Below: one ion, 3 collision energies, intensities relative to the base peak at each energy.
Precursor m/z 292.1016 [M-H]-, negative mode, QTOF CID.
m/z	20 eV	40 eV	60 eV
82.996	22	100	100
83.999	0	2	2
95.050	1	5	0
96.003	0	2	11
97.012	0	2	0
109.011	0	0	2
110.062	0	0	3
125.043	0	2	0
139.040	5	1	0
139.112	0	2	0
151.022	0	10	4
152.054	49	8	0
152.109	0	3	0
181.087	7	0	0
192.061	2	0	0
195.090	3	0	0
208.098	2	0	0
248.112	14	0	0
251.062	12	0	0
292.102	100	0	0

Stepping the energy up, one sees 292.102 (C15H18NO3S-) lose its lead to 82.996 (C4H3S-).
{"fragments": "251.062 C12H13NO3S-; 248.112 C14H18NOS-; 152.054 C8H10NS-; 96.003 C5H4S-; 82.996 C4H3S-", "formula": "C15H19NO3S", "name": "rac-(1R,3S)-3-[(prop-2-en-1-yl)[(thiophen-2-yl)methyl]carbamoyl]cyclopentane-1-carboxylic acid", "smiles": "C=CCN(Cc1cccs1)C(=O)C1CCC(C(=O)O)C1"}
